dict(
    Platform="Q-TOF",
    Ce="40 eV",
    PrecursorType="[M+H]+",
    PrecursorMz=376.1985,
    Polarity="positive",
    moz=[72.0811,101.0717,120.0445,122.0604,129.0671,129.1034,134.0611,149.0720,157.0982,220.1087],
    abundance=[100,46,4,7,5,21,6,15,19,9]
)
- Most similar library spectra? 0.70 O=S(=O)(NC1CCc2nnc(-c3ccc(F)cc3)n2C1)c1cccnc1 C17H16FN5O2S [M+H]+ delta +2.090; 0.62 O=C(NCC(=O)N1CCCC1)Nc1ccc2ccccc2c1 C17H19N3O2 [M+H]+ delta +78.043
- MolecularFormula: C18H25N5O4
- Any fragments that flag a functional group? 72.0811 = valine immonium
- Any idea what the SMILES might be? COc1ccccc1-c1noc(C(C)NC(=O)CNC(=O)C(N)C(C)C)n1
